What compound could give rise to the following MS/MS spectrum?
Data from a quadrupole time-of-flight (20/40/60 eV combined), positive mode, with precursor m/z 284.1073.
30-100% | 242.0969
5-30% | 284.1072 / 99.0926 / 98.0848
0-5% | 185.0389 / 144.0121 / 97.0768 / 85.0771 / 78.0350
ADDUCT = [M+H]+
FRAGMENTS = 242.0969 C10H16N3O2S+, 99.0926 C5H11N2+, 98.0848 C5H10N2+
NEUTRAL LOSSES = C2H2O (ketene) to 242.0969
FORMULA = C12H17N3O3S
RDBE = 6
NAME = 1-[4-(pyridine-3-sulfonyl)-1,4-diazepan-1-yl]ethan-1-one
SMILES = CC(=O)N1CCCN(S(=O)(=O)c2cccnc2)CC1
